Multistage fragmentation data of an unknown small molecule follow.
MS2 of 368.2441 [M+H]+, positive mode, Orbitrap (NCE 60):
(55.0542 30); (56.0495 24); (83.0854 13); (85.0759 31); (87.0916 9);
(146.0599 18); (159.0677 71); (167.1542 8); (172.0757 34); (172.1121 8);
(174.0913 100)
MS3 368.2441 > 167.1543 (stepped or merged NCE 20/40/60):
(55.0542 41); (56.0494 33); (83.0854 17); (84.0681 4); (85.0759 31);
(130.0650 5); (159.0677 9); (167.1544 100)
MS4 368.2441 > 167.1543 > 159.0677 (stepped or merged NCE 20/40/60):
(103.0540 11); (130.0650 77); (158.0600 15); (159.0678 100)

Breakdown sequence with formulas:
C21H30N5O+ -(C11H11N3O)-> C10H19N2+
{"formula": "C21H29N5O", "smiles": "CCc1ccc(-n2cc(C(=O)N3CCC(N4CCCCC4)CC3)nn2)cc1"}
